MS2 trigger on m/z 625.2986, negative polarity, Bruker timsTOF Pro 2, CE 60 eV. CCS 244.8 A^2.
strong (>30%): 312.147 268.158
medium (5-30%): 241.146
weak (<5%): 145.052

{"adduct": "[2M-H]-", "formula": "C16H19N5O2", "smiles": "O=C(O)C1CC2CCC1CN(c1cncc(-n3cccn3)n1)C2"}
